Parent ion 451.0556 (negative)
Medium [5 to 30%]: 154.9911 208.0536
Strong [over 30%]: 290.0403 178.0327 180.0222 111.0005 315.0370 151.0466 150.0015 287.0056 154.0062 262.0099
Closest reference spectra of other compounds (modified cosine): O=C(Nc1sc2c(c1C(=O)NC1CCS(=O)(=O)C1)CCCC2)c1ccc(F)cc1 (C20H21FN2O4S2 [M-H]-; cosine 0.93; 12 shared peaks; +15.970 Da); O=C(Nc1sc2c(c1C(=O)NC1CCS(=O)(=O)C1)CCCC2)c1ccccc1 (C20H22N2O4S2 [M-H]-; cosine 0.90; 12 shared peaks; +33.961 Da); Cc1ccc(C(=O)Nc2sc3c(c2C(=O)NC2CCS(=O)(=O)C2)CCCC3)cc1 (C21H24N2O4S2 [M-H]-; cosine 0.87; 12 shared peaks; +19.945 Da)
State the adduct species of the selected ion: [M-H]-
Formula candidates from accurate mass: C20H21ClN2O4S2 (-0.6 ppm), C19H19ClFN4O2PS (-2.2 ppm), C11H22FN4O8PS2 (+6.2 ppm), C17H16F4N2O6S (-8.1 ppm), C18H20F3O6PS (-9.2 ppm); 414 CHNOPSFCl formulas within 10 ppm
Chemical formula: C20H21ClN2O4S2
Formula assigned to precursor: C20H20ClN2O4S2-
Can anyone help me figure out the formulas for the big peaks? 315.0370 C16H12ClN2OS-, 290.0403 C15H13ClNOS-, 287.0056 C14H8ClN2OS-, 262.0099 C13H9ClNOS-, 178.0327 C9H8NOS-, 154.0062 C7H5ClNO-, 151.0466 C8H9NS-, 111.0005 C6H4Cl-
Substructures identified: amide; sulfone; benzene ring; thiophene; aryl chloride
Which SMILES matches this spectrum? C1CS(=O)(=O)CC1NC(=O)c1c(NC(=O)c2ccc(Cl)cc2)sc2c1CCCC2
Substance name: 2-(4-chlorobenzamido)-N-(1,1-dioxo-1lambda6-thiolan-3-yl)-4,5,6,7-tetrahydro-1-benzothiophene-3-carboxamide
MS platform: Bruker timsTOF Pro 2
Collision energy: 60 eV
Collision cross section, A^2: 206.7
